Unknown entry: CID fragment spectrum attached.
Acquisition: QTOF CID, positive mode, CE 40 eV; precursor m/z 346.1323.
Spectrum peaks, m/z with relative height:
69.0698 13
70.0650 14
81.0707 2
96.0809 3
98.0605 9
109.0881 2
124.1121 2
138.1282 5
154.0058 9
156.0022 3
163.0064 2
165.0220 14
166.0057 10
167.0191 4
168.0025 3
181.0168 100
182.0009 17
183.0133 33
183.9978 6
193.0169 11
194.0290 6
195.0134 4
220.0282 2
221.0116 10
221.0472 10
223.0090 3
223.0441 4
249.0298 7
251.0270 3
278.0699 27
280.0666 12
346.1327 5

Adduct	[M+H]+
Neutral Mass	345.1244
Precursor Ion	C18H21ClN3O2+
Fragments	278.0699 C13H13ClN3O2+, 181.0168 C8H6ClN2O+, 165.0220 C8H6ClN2+, 70.0650 C4H8N+, 69.0698 C5H9+
Formula	C18H20ClN3O2
Rdbe	10
Groups	amide; benzene ring; pyrimidine; aryl chloride
Smiles	C1(N(C(=O)Cn2cnc3ccc(Cl)cc3c2=O)C(C)C2CC2)CC1
